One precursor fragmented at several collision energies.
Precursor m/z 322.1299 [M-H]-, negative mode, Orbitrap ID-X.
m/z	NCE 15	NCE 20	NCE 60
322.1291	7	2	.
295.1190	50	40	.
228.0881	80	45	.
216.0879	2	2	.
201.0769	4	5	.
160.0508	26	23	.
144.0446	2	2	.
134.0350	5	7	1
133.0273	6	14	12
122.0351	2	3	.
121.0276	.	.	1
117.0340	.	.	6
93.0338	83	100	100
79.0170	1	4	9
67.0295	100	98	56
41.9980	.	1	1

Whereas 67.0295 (C3H3N2-) is the most intense fragment under gentle conditions, 93.0338 (C6H5O-) prevails under harsh ones.
Q: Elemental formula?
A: C17H17N5O2
Q: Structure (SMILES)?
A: N#Cc1nc(COc2ccccc2)oc1NCCCn1ccnc1
